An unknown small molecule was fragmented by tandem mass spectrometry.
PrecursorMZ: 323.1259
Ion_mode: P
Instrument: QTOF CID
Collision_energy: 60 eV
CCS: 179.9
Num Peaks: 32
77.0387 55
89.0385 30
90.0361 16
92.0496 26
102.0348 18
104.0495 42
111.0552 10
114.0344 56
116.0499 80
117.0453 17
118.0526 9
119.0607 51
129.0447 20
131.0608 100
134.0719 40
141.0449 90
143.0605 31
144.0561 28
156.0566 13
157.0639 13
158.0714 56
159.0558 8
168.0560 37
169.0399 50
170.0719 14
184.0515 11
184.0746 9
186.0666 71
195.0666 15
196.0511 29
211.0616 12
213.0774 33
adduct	[M+H]+
formula	C16H14N6O2
groups	benzene ring, pyrazole, pyrimidine
smiles	CCc1nc(Cn2cnc3c(cnn3-c3ccccc3)c2=O)no1
